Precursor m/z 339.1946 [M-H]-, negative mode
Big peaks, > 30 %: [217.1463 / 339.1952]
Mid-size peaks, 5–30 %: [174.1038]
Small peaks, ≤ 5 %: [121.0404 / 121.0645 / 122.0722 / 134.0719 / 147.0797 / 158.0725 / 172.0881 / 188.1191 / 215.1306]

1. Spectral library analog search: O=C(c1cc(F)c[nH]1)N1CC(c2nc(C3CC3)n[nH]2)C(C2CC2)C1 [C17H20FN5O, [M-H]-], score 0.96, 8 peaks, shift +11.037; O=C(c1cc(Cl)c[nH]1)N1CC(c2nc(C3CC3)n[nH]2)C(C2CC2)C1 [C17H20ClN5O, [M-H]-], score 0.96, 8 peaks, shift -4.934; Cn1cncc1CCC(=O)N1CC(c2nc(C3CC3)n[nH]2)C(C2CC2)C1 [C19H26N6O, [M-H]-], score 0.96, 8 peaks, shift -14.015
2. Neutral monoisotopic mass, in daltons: 340.2012
3. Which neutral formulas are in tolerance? C15H33O6P (+1.2 ppm), C17H28F4O2 (-2.0 ppm), C18H24N6O (+2.1 ppm); 33 CHNOPSFCl formulas within 10 ppm
4. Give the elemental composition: C18H24N6O
5. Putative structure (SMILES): O=C(CCc1c[nH]cn1)N1CC(c2nc(C3CC3)n[nH]2)C(C2CC2)C1
6. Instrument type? Bruker timsTOF Pro 2
7. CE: stepped 20/40/60 eV
8. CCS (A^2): 185.2
